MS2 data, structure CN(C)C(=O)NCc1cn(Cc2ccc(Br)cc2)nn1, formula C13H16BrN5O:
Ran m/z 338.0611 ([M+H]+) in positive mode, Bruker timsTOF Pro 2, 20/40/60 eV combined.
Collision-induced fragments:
major, > 30 %: [168.9653]
moderate, 5–30 %: [293.0042 / 249.9982 / 143.0736 / 90.0468 / 89.0391]
minor, ≤ 5 %: [338.0614 / 221.9919 / 72.0454]
Collision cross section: 174.3
